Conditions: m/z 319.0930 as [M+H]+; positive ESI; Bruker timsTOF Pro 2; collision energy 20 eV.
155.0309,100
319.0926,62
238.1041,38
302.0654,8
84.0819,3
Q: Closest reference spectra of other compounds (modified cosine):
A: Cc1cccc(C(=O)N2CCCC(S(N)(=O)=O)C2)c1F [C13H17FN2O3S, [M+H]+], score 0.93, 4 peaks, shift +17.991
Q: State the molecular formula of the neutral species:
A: C13H16F2N2O3S
Q: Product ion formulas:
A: 302.0654 C13H14F2NO3S+; 238.1041 C13H14F2NO+; 155.0309 C8H5F2O+
Q: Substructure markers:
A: 84.0819 = tetrahydropyridinium (piperidine type)
Q: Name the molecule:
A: 1-[4-(difluoromethyl)benzoyl]piperidine-3-sulfonamide
Q: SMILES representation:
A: NS(=O)(=O)C1CCCN(C(=O)c2ccc(C(F)F)cc2)C1
